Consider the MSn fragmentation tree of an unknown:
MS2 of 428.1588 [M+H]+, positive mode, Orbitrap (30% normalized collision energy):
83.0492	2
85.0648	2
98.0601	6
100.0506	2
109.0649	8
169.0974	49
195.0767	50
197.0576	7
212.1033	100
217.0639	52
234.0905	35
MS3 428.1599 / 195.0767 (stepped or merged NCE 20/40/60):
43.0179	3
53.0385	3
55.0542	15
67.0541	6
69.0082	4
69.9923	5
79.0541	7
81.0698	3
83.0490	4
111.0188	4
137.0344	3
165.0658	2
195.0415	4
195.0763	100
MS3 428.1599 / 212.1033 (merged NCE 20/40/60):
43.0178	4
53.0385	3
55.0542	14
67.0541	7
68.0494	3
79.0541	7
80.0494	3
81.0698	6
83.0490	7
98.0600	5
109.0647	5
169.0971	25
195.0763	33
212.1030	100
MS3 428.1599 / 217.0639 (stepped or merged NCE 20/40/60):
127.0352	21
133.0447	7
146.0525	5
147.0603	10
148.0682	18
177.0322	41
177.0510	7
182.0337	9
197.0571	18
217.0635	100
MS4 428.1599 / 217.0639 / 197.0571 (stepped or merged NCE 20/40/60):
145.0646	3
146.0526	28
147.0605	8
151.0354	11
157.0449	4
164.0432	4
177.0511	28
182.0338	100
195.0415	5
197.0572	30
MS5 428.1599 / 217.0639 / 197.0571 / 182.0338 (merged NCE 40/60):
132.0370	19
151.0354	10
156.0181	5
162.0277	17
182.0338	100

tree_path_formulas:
C20H22F4N3O3+, minus C11H11F4N gives C9H11N2O3+
C20H22F4N3O3+, minus C11H8F4 gives C9H14N3O3+
C20H22F4N3O3+, minus C9H13N3O3 gives C11H9F4+, minus FH gives C11H8F3+, minus CH3 gives C10H5F3+
Question: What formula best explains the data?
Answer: C20H21F4N3O3
Question: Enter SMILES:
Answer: O=C(NCC1(c2cc(F)cc(C(F)(F)F)c2)CC1)Nc1cc(C2CCOCC2)on1
